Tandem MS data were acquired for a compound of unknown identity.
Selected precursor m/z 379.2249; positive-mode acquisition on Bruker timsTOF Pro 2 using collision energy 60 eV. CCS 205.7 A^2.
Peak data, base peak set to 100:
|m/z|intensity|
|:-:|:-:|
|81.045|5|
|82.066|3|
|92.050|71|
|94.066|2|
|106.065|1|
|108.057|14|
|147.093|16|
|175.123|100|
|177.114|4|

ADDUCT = [M+H]+
FORMULA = C21H26N6O
GROUPS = amide; tertiary amine; pyridine; piperidine
SMILES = CC(C)c1nnc2ccc(NC(=O)C3CCCCN3Cc3ccncc3)cn12
